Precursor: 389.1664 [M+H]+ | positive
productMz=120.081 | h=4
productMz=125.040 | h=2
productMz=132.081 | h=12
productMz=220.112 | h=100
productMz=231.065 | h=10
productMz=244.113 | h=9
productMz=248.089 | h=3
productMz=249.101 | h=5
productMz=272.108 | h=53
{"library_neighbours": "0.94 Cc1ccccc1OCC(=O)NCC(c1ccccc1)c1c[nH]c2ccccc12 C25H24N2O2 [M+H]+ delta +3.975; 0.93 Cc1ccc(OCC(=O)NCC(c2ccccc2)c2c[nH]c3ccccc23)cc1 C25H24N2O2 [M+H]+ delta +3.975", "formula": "C24H21FN2O2", "precursor_ion": "C24H22FN2O2+", "smiles": "c1ccc2[nH]cc(C(CNC(=O)COc3ccc(F)cc3)c3ccccc3)c2c1", "instrument": "Orbitrap ID-X", "collision_energy": "NCE 20"}
